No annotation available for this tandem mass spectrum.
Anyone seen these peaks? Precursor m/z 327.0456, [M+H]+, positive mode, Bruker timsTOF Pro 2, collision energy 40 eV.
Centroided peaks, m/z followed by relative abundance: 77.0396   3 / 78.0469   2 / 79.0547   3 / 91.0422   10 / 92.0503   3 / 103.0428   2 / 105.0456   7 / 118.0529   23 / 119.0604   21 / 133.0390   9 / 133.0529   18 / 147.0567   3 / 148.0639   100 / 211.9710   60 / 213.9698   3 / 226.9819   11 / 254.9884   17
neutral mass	326.0378
fragments	254.9884 C8H8BrN4O+, 77.0396 C6H5+
diagnostic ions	77.0396 = phenyl
formula	C12H15BrN4O2
smiles	CCC(O)Cn1nnc(-c2cc(OC)ccc2Br)n1
name	1-[5-(2-bromo-5-methoxyphenyl)-2H-1,2,3,4-tetrazol-2-yl]butan-2-ol
